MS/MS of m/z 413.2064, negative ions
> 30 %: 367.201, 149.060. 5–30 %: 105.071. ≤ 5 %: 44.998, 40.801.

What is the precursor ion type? [M+HCOO]-
Formula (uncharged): C22H28N2O3
What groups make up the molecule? amide, methoxy, benzene ring
Write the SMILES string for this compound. COc1cccc(C(=O)NN(C(=O)c2cc(C)cc(C)c2)C(C)(C)C)c1C
Molecule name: Methoxyfenozide
MS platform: Orbitrap ID-X
CE: merged NCE 15/20/60
